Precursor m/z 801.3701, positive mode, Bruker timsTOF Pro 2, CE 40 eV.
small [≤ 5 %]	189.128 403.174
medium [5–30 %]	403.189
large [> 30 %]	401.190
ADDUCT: [2M+H]+
FORMULA: C22H28N2O3S
SMILES: CC(C)c1ccc(C(=O)Nc2ccc(N3CCCS3(=O)=O)cc2)c(C(C)C)c1
